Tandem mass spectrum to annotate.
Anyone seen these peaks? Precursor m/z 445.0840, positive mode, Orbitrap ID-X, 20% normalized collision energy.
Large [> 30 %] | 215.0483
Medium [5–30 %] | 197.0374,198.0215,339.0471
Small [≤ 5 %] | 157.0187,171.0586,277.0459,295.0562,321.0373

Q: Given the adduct [M+NH4]+, what is the neutral mass? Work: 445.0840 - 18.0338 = 427.0502 Da.
Accurate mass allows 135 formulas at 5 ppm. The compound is C16H17N3O7S2 (-1.4 ppm, 10 rings plus double bonds).
Product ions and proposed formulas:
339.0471 C14H15N2O4S2+, loss of C2H6N2O3
321.0373 C14H13N2O3S2+, loss of C2H8N2O4
215.0483 C8H11N2O3S+, loss of C8H10N2O4S
198.0215 C8H8NO3S+, loss of C8H13N3O4S
197.0374 C8H9N2O2S+, loss of C8H12N2O5S
Fragment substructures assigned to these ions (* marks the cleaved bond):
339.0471 *OCC1=C(*)N2C(=O)C(NC(=O)Cc3cccs3)(OC)C2SC1
321.0373 *CC1=C(*)N2C(=O)C(NC(=O)Cc3cccs3)(OC)C2SC1
Assign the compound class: Organoheterocyclic compounds > Lactams > Beta lactams
Identified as cefoxitin (C16H17N3O7S2); SMILES: COC1(NC(=O)Cc2cccs2)C(=O)N2C(C(=O)O)=C(COC(N)=O)CSC21
